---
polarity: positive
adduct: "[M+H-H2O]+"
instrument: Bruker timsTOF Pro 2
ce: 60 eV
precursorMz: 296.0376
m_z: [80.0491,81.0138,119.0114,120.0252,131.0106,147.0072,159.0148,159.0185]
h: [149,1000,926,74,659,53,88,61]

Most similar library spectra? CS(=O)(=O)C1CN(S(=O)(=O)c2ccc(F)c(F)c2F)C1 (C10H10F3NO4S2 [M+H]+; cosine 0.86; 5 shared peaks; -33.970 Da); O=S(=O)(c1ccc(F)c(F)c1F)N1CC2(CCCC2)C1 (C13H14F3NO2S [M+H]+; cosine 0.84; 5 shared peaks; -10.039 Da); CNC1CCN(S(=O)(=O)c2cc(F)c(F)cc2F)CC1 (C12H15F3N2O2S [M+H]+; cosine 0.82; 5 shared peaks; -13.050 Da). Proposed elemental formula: C11H11F4NO3S. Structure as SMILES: O=S(=O)(c1cc(F)c(F)cc1F)N1CC(F)CC1CO.
